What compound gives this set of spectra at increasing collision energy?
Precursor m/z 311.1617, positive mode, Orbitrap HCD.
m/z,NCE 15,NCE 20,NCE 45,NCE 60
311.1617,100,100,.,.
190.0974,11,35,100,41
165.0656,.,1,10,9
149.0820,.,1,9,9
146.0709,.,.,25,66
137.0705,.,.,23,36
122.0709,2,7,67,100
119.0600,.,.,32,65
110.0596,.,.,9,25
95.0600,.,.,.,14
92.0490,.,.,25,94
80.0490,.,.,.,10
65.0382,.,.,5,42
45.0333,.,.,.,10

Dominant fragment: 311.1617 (C16H19N6O+) at low energy, 122.0709 (C6H8N3+) at high energy.
Adduct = [M+H]+
Fragments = 190.0974 C10H12N3O+; 146.0709 C8H8N3+; 122.0709 C6H8N3+; 119.0600 C7H7N2+; 95.0600 C5H7N2+; 80.0490 C5H6N+
Formula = C16H18N6O
Smiles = O=C(c1cc(C2CC2)ncn1)N1CCN(c2ncccn2)CC1
